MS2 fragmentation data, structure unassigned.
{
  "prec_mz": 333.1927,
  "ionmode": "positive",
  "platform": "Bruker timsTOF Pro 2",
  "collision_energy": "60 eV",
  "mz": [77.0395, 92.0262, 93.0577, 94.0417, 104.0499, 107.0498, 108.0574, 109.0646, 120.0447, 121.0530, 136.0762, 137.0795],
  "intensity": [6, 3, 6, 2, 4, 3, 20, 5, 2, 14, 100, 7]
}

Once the [M+H]+ adduct is accounted for, M = 333.1927 - 1.0073 = 332.1854 Da.
Formula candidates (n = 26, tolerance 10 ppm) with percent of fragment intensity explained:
C17H24N4O3 +1.8 ppm, 100%
C15H26F2N4S +2.4 ppm, 100%
C11H25N8O2P +4.9 ppm, 100%
Rather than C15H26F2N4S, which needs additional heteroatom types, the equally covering C17H24N4O3 is selected (+1.8 ppm, RDBE 8).
Interpretation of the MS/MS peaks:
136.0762 C8H10NO+, loss of C9H15N3O2
108.0574 C5H6N3+, loss of C12H19NO3
104.0499 C7H6N+, loss of C10H19N3O3
93.0577 C6H7N+, loss of C11H18N3O3
77.0395 C6H5+, loss of C11H20N4O3; phenyl
Substructures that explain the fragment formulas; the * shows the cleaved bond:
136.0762 *CC(=O)Nc1cccc(*)c1
93.0577 *Nc1cccc(*)c1
77.0395 *c1cccc(*)c1
All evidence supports C17H24N4O3 with the connectivity COc1cccc(NC(=O)CN(C)Cc2nc(CC(C)C)no2)c1.
